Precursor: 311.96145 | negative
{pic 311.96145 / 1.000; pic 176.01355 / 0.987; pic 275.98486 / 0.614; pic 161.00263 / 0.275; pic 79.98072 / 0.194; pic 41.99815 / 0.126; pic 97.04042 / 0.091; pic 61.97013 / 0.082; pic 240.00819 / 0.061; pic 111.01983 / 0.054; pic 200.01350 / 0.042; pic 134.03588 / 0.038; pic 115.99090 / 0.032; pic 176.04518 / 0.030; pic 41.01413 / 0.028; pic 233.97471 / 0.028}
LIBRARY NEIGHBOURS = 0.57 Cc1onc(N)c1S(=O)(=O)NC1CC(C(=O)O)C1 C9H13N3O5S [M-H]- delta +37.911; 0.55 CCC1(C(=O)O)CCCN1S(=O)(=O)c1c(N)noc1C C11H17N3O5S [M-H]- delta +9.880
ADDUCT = [M-H]-
NEUTRAL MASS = 312.9691
CANDIDATE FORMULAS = C8H9Cl2N3O4S (-1.1 ppm), C6H3Cl2F2N7O2 (-1.9 ppm), C15H5ClNO3P (-2.7 ppm), C6H7F4NO5S2 (-4.6 ppm), C9H4ClN5O4S (+4.7 ppm); 29 CHNOPSFCl formulas within 5 ppm
FORMULA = C8H9Cl2N3O4S
FRAGMENTS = 275.98486 C8H7ClN3O4S-; 240.00819 C8H6N3O4S-; 176.01355 C4H6N3O3S-; 161.00263 C4H5N2O3S-; 97.04042 C4H5N2O-; 79.98072 H2NO2S-; 61.97013 NOS-; 41.99815 CNO-
SMILES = O=S(=O)(NC(=O)C1CC1(Cl)Cl)c1c(N)noc1C
INSTRUMENT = Orbitrap ID-X
COLLISION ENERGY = stepped or merged NCE 20/30/60
